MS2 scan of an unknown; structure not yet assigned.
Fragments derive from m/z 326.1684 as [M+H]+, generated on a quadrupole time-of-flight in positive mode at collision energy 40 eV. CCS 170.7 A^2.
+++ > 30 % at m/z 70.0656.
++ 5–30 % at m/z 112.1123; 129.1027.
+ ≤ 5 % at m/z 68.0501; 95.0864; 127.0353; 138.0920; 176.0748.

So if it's [M+H]+, the molecule itself is 326.1684 - 1.0073 = 325.1611 Da.
Of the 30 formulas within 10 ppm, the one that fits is C16H21F2N3O2 (+2.9 ppm, RDBE 7).
Peak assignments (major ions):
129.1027 C6H13N2O+, loss of C10H9F2NO
70.0656 C4H8N+, loss of C12H14F2N2O2; pyrrolinium (proline/pyrrolidine immonium)
Candidate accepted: CNC(=O)C1CCCN1C(=O)NCC(C)c1ccc(F)c(F)c1, C16H21F2N3O2.
